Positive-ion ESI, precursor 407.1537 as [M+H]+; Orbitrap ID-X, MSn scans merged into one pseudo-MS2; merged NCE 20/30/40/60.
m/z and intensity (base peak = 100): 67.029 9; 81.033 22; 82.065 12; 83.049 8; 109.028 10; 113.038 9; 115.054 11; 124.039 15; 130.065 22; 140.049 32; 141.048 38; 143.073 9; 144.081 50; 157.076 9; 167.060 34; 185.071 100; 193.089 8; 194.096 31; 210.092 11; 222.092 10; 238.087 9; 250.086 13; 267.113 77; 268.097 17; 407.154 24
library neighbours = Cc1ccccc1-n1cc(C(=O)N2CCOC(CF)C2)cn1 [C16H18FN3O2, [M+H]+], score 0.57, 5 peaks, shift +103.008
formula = C22H22N4O2S
precursor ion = C22H23N4O2S+
smiles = Cc1cc(C)nc(SCc2ccc(C(=O)NCCc3c[nH]c4ccccc34)o2)n1
